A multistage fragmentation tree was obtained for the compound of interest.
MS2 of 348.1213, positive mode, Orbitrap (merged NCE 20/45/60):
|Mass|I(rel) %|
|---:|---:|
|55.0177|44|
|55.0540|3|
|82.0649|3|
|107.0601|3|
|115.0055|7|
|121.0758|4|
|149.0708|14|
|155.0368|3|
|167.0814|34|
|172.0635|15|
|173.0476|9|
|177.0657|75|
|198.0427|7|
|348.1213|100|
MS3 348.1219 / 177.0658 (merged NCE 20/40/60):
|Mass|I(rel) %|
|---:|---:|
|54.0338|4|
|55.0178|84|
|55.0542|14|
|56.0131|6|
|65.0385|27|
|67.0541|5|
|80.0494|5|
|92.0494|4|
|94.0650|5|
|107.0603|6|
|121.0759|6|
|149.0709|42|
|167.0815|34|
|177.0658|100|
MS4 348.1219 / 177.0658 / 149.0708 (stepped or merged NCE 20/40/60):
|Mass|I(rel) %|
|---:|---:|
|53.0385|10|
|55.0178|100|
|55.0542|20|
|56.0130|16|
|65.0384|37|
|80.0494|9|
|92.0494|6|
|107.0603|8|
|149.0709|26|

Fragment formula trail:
C16H19ClN5O2+, minus C7H10ClN3 gives C9H9N2O2+, minus CO gives C8H9N2O+
Adduct	[M+H]+
Formula	C16H18ClN5O2
Smiles	O=C(Cn1cnc(C2CC2)cc1=O)N1CC(Cn2cc(Cl)cn2)C1
